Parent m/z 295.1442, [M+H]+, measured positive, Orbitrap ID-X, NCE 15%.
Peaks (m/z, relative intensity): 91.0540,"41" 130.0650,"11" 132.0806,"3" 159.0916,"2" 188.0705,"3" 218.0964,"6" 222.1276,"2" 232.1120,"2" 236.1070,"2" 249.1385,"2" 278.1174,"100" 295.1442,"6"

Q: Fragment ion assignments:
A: 278.1174 C18H16NO2+; 188.0705 C11H10NO2+; 132.0806 C9H10N+; 130.0650 C9H8N+; 91.0540 C7H7+
Q: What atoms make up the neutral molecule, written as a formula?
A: C18H18N2O2
Q: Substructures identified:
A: ester, primary amine, benzene ring, indole
Q: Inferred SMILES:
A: NC(Cc1c[nH]c2ccccc12)C(=O)OCc1ccccc1
Q: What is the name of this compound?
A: L-Tryptophan benzyl ester
